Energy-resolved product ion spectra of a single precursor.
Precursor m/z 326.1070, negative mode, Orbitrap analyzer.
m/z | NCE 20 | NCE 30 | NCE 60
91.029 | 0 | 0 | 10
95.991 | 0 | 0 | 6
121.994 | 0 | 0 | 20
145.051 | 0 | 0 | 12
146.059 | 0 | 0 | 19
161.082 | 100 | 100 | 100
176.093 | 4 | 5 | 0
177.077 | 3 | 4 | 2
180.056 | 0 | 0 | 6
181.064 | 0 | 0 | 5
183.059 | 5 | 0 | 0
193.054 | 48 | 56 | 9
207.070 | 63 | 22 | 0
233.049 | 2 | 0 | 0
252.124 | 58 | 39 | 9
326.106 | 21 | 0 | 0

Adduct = [M-H]-
Formula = C16H17N5OS
Smiles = n1nc2ccc(SCC(=O)Nc3ccccc3)nn2c1C(C)C
